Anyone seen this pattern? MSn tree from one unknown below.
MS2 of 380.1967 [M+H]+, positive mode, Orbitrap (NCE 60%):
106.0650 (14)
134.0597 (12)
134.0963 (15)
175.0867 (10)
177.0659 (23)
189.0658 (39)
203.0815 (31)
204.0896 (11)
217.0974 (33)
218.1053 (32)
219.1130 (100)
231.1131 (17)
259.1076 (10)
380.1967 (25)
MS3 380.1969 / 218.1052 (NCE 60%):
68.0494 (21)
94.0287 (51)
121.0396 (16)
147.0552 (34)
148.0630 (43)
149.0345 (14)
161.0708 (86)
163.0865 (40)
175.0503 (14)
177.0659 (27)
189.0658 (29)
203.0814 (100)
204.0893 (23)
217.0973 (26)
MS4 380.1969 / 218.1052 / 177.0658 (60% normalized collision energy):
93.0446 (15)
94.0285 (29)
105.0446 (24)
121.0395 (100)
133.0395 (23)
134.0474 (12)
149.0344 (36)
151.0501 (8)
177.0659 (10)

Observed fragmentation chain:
C22H26N3O3+, minus C10H12NO gives C12H14N2O2+, minus C3H5 gives C9H9N2O2+
{"formula": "C22H25N3O3", "smiles": "CCc1ccc(NC(=O)Cn2c(C(C)C)nc3cc4c(cc32)OCCO4)cc1"}
